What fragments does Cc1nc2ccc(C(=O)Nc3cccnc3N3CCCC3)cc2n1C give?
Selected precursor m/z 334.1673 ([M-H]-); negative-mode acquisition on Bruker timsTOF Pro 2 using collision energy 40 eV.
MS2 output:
strong (>30%): 334.169 [C19H20N5O-]
medium (5-30%): 130.053 [C8H6N2-] 145.078 [C9H9N2-] 248.071 [C14H8N4O-] 249.077 [C14H9N4O-] 262.110 [C15H12N5-] 263.094 [C15H11N4O-] 288.125 [C17H14N5-] 301.133 [C18H15N5-]
weak (<5%): 134.035 [C6H4N3O-] 160.052 [C8H6N3O-] 188.082 [C10H10N3O-]
Ion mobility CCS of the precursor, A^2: 189.4
